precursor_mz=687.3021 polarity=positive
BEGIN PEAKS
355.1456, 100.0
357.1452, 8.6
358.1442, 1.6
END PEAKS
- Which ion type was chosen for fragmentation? [2M+Na]+
- what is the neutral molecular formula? C18H24N2O2S
- Instrument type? Bruker timsTOF Pro 2
- CE: 60 eV
- Collision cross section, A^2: 268.4
